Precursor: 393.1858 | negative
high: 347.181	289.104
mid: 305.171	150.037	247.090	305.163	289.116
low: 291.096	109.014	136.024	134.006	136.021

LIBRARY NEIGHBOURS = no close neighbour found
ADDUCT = [M+HCOO]-
CANDIDATE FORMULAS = C19H28N2O2S (+1.3 ppm), C14H29ClN6S (+3.7 ppm), C16H27ClF2N4 (-4.7 ppm), C16H32N2O2S2 (-8.4 ppm), C15H24N8S (+9.0 ppm); 43 CHNOPSFCl formulas within 10 ppm
FORMULA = C19H28N2O2S
SMILES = CC(=O)N1CCC(C(=O)NC(C)c2ccc(SC(C)C)cc2)CC1
NAME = 1-acetyl-N-{1-[4-(propan-2-ylsulfanyl)phenyl]ethyl}piperidine-4-carboxamide
INSTRUMENT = Bruker timsTOF Pro 2
COLLISION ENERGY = stepped 20/40/60 eV
CCS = 205.1
